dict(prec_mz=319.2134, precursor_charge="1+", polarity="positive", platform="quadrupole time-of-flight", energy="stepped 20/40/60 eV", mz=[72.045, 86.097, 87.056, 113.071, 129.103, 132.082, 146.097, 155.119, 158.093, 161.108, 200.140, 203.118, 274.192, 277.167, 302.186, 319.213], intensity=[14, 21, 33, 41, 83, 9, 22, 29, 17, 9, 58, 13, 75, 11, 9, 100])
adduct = [M+H]+
fragments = 274.192 C16H24N3O+; 200.140 C9H18N3O2+; 155.119 C8H15N2O+; 146.097 C10H12N+; 129.103 C6H13N2O+; 113.071 C5H9N2O+; 87.056 C3H7N2O+; 86.097 C5H12N+
neutral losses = CH3NO (formamide (or NH3 + CO)) to 274.192
formula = C17H26N4O2
rdbe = 7
smiles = CC(C)N(CC(N)=O)CC(=O)NCCN1CCc2ccccc21
